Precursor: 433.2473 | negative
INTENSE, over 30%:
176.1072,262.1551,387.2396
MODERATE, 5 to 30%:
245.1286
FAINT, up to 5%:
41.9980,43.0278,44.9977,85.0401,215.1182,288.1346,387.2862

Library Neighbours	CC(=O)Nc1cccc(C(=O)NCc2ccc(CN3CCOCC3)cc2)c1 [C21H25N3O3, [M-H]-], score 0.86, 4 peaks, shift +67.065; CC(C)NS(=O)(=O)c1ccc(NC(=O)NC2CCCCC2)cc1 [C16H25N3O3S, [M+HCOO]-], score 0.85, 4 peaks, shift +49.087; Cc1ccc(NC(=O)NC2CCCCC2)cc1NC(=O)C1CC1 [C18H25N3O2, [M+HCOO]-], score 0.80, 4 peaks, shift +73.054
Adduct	[M+HCOO]-
Formula	C21H32N4O3
Neutral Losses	CH2O2 (formic acid from the adduct) to 387.2396
Groups	amide; urea; benzene ring
Smiles	CC(C)(C)C(=O)Nc1ccc(C(=O)NCCNC(=O)NC2CCCCC2)cc1
Instrument	Orbitrap ID-X
Collision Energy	merged NCE 15/20/60
